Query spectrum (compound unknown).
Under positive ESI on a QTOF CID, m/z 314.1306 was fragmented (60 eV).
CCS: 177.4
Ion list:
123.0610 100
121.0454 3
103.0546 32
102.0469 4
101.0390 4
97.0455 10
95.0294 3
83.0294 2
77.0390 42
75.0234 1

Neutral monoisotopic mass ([M+H]+): 314.1306 - 1.0073 = 313.1233 Da
10 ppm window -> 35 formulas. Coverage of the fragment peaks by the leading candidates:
C17H16FN3O2 +2.1 ppm, 100%
C12H14F3N7 -9.4 ppm, 100%
C15H15F4N3 +9.9 ppm, 100%
Fragment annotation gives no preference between C17H16FN3O2 and C12H14F3N7; C17H16FN3O2 is the formula (+2.1 ppm, RDBE 11).
What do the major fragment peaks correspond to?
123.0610 C8H8F+, loss of C9H9N3O2
121.0454 C8H6F+, loss of C9H11N3O2
103.0546 C8H7+, loss of C9H10FN3O2
101.0390 C8H5+, loss of C9H12FN3O2
97.0455 C6H6F+, loss of C11H11N3O2
95.0294 C6H4F+, loss of C11H13N3O2
77.0390 C6H5+, loss of C11H12FN3O2; phenyl
Which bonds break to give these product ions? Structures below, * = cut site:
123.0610 *Cc1ccc(F)c(C)c1
121.0454 *Cc1ccc(F)c(C)c1
103.0546 *Cc1ccc(*)c(C)c1
101.0390 *Cc1ccc(*)c(C)c1
Formula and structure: C17H16FN3O2; c1(F)ccc(CNc2nnc(-c3ccc(OC)cc3)o2)cc1C
